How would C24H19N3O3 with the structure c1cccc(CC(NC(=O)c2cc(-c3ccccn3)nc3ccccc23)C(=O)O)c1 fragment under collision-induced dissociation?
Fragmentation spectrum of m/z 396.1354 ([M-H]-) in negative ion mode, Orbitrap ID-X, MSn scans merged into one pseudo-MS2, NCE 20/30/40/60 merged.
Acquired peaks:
|| Ion m/z || Abundance || annotation ||
|| 91.054 || 11 || C7H7- ||
|| 205.076 || 100 || C14H9N2- ||
|| 223.086 || 19 ||  ||
|| 233.094 || 17 ||  ||
|| 259.074 || 9 ||  ||
|| 260.082 || 27 || C16H10N3O- ||
|| 352.143 || 43 || C23H18N3O- ||
|| 396.133 || 9 || C24H18N3O3- ||
